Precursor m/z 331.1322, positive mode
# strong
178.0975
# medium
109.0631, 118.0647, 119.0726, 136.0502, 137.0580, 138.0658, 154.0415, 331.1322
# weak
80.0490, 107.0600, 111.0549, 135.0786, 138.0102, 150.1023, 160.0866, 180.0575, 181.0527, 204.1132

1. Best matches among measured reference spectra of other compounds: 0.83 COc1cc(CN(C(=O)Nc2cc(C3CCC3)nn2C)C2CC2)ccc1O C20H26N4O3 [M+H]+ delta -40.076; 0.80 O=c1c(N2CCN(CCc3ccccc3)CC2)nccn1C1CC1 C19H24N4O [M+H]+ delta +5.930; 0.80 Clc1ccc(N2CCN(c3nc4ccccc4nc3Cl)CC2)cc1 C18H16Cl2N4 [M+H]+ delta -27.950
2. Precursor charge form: [M+H]+
3. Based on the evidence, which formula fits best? C17H19ClN4O
4. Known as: 3-[4-(2-chlorophenyl)piperazin-1-yl]-1-cyclopropyl-1,2-dihydropyrazin-2-one
5. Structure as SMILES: O=c1c(N2CCN(c3ccccc3Cl)CC2)nccn1C1CC1
6. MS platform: Orbitrap ID-X
7. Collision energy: NCE 20/30/60 merged
